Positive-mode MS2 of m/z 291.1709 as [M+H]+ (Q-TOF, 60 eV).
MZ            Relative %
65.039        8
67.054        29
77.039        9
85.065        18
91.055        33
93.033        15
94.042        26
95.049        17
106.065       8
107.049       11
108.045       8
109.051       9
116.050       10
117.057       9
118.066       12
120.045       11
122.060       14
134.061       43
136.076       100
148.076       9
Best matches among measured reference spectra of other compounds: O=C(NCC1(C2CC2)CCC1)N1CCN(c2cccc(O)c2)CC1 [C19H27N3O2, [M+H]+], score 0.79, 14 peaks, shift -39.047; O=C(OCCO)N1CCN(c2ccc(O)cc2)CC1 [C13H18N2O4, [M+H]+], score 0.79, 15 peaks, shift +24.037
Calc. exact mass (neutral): 290.1630
Which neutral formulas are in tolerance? C13H23FN2O4 (-1.9 ppm), C16H22N2O3 (+2.0 ppm), C14H24F2N2S (+2.7 ppm), C15H27ClO3 (-4.3 ppm), C14H19FN6 (-6.5 ppm); 14 CHNOPSFCl formulas within 10 ppm
Which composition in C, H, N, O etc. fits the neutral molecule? C16H22N2O3
Annotated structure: O=C(N1CCN(c2cccc(O)c2)CC1)C1(O)CCCC1
